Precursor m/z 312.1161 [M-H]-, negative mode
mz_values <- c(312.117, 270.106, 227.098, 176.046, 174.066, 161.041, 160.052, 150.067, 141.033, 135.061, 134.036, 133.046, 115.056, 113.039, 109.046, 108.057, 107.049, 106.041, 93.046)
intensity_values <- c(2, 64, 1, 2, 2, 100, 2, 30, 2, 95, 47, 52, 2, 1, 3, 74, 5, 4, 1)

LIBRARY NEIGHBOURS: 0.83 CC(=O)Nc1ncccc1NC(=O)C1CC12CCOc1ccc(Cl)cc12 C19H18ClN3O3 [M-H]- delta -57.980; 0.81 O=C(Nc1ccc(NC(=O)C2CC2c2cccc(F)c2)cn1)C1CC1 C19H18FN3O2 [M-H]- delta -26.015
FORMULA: C17H16FN3O2
NEUTRAL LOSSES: C2H2O (ketene) to 270.106
SMILES: O=C(C)Nc1ccc(NC(=O)C2CC2c2ccc(F)cc2)nc1
INSTRUMENT: Bruker timsTOF Pro 2
COLLISION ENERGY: 40 eV
CCS: 182.5
